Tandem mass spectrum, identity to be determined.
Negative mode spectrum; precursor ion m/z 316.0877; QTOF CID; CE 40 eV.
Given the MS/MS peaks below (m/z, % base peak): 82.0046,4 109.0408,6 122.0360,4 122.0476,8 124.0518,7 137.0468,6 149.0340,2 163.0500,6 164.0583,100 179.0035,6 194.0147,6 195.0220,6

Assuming [M-H]-, what neutral mass results? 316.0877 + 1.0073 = 317.0950 Da.
Taking C14H15N5O2S from the 54 candidates at 10 ppm (+1.0 ppm error, RDBE 10).
Here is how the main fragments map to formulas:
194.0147 C6H4N5OS-, loss of C8H10O
179.0035 C6H3N4OS-, loss of C8H11NO
164.0583 C6H6N5O-, loss of C8H8OS
137.0468 C5H5N4O-, loss of C9H9NOS
122.0476 C4H4N5-, loss of C10H10O2S
Pieces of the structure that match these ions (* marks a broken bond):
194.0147 *SCc1cc(=O)n2nc(N)[nH]c2n1
179.0035 *SCc1cc(=O)n2nc(*)[nH]c2n1
164.0583 *Cc1cc(=O)n2nc(N)[nH]c2n1
137.0468 *c1cc(=O)n2nc(*)[nH]c2n1
This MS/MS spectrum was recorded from COc1cccc(CSCc2cc(=O)n3nc(N)[nH]c3n2)c1, which has the formula C14H15N5O2S.
